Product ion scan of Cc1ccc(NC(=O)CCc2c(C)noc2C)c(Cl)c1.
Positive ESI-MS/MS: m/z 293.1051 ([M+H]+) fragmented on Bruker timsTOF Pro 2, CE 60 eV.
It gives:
MZ = np.array([67.0412, 67.0539, 68.0500, 77.0390, 89.0396, 98.9995, 104.0505, 107.0739, 110.0604, 113.0155, 125.0146, 130.0649, 140.0278, 154.0639, 156.0812])
abundance = np.array([119, 135, 464, 1000, 471, 191, 120, 139, 73, 673, 144, 103, 437, 77, 160])
assignment = ["C4H5N+", "", "C4H6N+", "C6H5+", "C7H5+", "", "C7H6N+", "C7H9N+", "C6H8NO+", "C6H6Cl+", "C7H6Cl+", "C9H8N+", "C7H7ClN+", "", ""]
Ion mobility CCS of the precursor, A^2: 169.6
